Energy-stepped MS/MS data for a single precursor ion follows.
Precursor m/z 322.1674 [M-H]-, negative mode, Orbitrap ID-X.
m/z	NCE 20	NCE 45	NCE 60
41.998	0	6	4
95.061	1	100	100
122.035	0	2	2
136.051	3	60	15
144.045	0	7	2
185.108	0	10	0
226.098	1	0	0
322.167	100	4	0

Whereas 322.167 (C18H20N5O-) is the most intense fragment under gentle conditions, 95.061 (C5H7N2-) prevails under harsh ones.
Q: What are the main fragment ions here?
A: 136.051 C6H6N3O-, 95.061 C5H7N2-
Q: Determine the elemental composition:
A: C18H21N5O
Q: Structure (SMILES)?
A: Cc1cc(C)n(Cc2cccc(C(=O)Nc3c(C)n[nH]c3C)c2)n1
